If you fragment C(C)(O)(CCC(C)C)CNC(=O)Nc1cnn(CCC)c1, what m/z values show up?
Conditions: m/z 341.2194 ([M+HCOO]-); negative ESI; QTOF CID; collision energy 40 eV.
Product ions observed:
**large (above 30% of base peak)** 81.0319, 124.0893, 170.1172
**medium (5-30%)** 81.0347
